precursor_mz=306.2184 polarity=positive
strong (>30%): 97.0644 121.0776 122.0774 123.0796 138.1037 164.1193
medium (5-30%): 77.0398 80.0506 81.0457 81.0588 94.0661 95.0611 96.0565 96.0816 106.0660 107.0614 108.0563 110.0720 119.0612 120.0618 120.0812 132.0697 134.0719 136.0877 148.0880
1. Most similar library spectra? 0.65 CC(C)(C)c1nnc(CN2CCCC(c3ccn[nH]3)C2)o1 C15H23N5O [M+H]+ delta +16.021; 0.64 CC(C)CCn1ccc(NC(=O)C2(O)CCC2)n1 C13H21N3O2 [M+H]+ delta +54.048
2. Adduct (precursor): [M+H]+
3. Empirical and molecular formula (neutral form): C17H27N3O2
4. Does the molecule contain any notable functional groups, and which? amide, pyrazole
5. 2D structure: Cc1c(C2CC2)n[nH]c1NC(=O)C(C)OC1CCCC(C)C1
6. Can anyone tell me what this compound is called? N-(3-cyclopropyl-4-methyl-1H-pyrazol-5-yl)-2-[(3-methylcyclohexyl)oxy]propanamide
7. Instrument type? Bruker timsTOF Pro 2
8. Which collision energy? 60 eV
9. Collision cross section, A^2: 183.6
